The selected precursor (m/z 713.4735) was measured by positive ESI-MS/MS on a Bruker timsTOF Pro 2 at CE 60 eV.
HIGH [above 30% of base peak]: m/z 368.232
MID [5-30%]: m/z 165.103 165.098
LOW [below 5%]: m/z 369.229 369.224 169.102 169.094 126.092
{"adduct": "[2M+Na]+", "neutral_mass": "345.2416", "formula": "C20H31N3O2", "precursor_ion": "C40H62N6NaO4+", "fragments": "368.232 C20H31N3NaO2+", "smiles": "Cc1ccccc1C(NC(=O)N1CCC(CC(N)=O)CC1)C(C)(C)C"}
